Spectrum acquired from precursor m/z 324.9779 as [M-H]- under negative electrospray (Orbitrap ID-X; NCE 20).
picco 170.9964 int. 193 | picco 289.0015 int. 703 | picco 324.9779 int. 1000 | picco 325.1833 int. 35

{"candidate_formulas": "C9H6ClF3N4O2S (-0.1 ppm), C9H12Cl2F3O3P (-0.4 ppm), C11H3F5O6 (+0.6 ppm), C13H8Cl2N2O4 (-2.9 ppm), C6H13Cl2FN4O2S2 (+3.3 ppm); 48 CHNOPSFCl formulas within 5 ppm", "formula": "C13H8Cl2N2O4", "fragments": "289.0015 C13H6ClN2O4-; 170.9964 C6H4ClN2O2-", "neutral_losses": "ClH (hydrogen chloride) to 289.0015", "smiles": "O=C(Nc1ccc([N+](=O)[O-])cc1Cl)c1cc(Cl)ccc1O", "name": "niclosamide"}
